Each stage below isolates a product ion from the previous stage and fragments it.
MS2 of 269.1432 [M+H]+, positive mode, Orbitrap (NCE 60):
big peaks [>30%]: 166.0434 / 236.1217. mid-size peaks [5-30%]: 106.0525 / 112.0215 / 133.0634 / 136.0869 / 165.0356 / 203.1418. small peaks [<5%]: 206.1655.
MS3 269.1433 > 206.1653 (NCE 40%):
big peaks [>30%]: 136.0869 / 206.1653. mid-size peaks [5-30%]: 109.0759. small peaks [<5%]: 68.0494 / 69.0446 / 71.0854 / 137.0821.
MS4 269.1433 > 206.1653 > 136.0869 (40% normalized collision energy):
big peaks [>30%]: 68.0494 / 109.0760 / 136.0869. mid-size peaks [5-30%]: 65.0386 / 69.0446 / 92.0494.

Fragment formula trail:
C12H21N4OS+ -(HNOS)-> C12H20N3+ -(C5H10)-> C7H10N3+
1. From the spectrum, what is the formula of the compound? C12H20N4OS
2. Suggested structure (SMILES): CC(C)CCNc1ncnc2c1S(=N)(=O)CCC2
3. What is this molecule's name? 5-imino-4-[(3-methylbutyl)amino]-6H,7H,8H-5lambda6-thiopyrano[3,2-d]pyrimidin-5-one
